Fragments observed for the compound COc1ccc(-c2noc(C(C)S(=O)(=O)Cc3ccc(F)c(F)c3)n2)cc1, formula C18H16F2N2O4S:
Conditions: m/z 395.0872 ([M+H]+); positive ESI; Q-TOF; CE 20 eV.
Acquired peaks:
120.012(0.02)
122.061(0.05)
127.036(0.84)
149.072(1.00)
155.067(0.07)
162.092(0.08)
163.099(0.05)
195.023(0.03)
204.090(0.05)
275.100(0.06)
331.126(0.04)
Collision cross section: 179.6
